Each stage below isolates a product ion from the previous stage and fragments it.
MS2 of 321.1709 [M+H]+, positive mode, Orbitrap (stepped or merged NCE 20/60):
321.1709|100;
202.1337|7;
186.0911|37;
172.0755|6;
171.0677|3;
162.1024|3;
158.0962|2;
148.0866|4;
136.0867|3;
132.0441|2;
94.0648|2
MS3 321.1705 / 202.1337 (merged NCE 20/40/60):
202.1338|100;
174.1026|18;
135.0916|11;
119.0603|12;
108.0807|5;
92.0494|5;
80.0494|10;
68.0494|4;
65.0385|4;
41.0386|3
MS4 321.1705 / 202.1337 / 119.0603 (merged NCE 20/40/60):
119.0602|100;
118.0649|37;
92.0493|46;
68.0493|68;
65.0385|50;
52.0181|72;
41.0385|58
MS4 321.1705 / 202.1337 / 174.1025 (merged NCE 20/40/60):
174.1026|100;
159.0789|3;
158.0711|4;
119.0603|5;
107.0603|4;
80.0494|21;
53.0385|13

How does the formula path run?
C19H21N4O+, minus C7H5NO gives C12H16N3+, minus C5H9N gives C7H7N2+
C19H21N4O+, minus C7H5NO gives C12H16N3+, minus C2H4 gives C10H12N3+
Formula	C19H20N4O
Smiles	c1ccc2oc(C3CCCN(c4ccnc(C5CC5)n4)C3)nc2c1
